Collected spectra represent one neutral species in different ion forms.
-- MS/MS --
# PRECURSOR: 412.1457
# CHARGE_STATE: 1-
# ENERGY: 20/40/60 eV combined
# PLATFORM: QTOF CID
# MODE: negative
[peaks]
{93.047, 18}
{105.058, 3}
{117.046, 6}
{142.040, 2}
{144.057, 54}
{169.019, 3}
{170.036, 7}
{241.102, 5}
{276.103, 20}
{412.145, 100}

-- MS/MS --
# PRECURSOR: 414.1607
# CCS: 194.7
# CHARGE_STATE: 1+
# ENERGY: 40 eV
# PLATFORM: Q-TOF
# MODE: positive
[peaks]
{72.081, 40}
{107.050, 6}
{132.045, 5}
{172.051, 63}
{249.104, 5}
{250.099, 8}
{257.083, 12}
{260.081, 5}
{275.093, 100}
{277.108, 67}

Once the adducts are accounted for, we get 413.1530 from 412.1457 as [M-H]-; 413.1534 from 414.1607 as [M+H]+.
FORMULA	C20H23N5O3S
FRAGMENTS	from the [M+H]+ precursor, 277.108 C16H13N4O+, 275.093 C16H11N4O+, 257.083 C16H9N4+, 172.051 C9H6N3O+, 72.081 C4H10N+
NAME	N-[3-(diethylsulfamoyl)-4-methylphenyl]-1-(pyridin-3-yl)-1H-pyrazole-4-carboxamide
SMILES	O=S(=O)(c1cc(NC(=O)c2cnn(-c3cccnc3)c2)ccc1C)N(CC)CC
